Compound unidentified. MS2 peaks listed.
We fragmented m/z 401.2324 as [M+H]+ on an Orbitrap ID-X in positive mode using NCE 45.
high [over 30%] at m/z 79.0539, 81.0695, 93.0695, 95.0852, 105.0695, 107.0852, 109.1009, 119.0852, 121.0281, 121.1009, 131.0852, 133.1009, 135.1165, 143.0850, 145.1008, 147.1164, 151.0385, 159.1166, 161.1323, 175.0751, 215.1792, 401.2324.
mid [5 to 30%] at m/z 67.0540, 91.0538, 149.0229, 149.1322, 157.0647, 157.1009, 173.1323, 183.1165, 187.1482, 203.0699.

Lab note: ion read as [M+H]+, so M = 401.2324 - 1.0073 = 400.2251 Da.
At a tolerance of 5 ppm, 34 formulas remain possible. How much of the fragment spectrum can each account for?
C24H32O5 +0.4 ppm, 100%
C22H34F2O2S +0.9 ppm, 96%
C17H32N6O3S -1.3 ppm, 94%
C18H33N4O4P +3.0 ppm, 94%
C24H32O5 is favoured by the fragmentation data (+0.4 ppm; RDBE 9).
Fragment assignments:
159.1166 C12H15+, loss of C12H18O5
145.1008 C11H13+, loss of C13H20O5
121.1009 C9H13+, loss of C15H20O5
107.0852 C8H11+, loss of C16H22O5
105.0695 C8H9+, loss of C16H24O5
93.0695 C7H9+, loss of C17H24O5
81.0695 C6H9+, loss of C18H24O5
Natural-product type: Terpenoids / Steroids / Bufadienolides
What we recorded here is Desacetylcinobufagin, with formula C24H32O5 and SMILES CC12CCC(O)CC1CCC1C2CCC2(C)C(c3ccc(=O)oc3)C(O)C3OC132.
